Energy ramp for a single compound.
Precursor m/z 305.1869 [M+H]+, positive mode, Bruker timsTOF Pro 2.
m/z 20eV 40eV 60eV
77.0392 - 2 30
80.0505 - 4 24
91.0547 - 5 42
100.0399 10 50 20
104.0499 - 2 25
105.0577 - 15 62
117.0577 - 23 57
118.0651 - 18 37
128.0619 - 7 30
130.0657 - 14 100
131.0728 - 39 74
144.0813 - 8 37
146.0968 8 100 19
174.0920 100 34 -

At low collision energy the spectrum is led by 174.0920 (C11H12NO+); at high energy, 130.0657 (C9H8N+) takes over.
Exercise: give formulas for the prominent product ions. 174.0920 C11H12NO+, 146.0968 C10H12N+, 144.0813 C10H10N+, 131.0728 C9H9N+, 130.0657 C9H8N+, 128.0619 C10H8+, 118.0651 C8H8N+, 117.0577 C8H7N+. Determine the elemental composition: C17H24N2O3. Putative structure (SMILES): COC1CN(C(=O)c2cc(C3CC3)[nH]c2C2CC2)CC1OC. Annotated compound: 2,5-dicyclopropyl-3-[(3R,4S)-3,4-dimethoxypyrrolidine-1-carbonyl]-1H-pyrrole.
